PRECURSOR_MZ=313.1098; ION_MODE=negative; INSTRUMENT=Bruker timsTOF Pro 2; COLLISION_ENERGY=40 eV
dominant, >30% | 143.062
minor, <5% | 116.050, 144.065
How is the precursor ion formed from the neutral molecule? [M-H]-
Possible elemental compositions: C19H14N4O (+1.0 ppm), C9H23N4O4PS (-2.2 ppm), C8H17ClF2N8O (-3.5 ppm); 47 CHNOPSFCl formulas within 10 ppm
Formula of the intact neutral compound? C19H14N4O
Which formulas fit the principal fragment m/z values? 143.062 C9H7N2-
Structure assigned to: 3-(quinolin-3-yl)-1-(quinolin-8-yl)urea
Which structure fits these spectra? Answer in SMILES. O=C(Nc1cnc2ccccc2c1)Nc1cccc2cccnc12
